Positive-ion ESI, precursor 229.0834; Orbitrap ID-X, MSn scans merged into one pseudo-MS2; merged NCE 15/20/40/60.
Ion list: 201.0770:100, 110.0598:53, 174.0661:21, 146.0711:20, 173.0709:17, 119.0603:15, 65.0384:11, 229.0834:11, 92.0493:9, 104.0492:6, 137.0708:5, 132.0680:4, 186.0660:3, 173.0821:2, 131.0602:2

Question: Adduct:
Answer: [M+H]+
Question: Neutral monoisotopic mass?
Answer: 228.0760
Question: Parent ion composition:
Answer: C10H9N6O+
Question: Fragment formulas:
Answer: 132.0680 C8H8N2+, 119.0603 C7H7N2+
Question: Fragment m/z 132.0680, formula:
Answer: C8H8N2+
Question: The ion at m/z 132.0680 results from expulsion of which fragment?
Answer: C2HN4O
Question: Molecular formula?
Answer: C10H8N6O
Question: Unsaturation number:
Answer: 10
Question: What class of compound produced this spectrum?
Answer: Pyridopyrimidines
Question: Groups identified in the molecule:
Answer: pyridine; pyrimidine
Question: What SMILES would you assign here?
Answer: Cc1cccn2c(=O)c(-c3nn[nH]n3)cnc12
Question: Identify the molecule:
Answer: Pemirolast
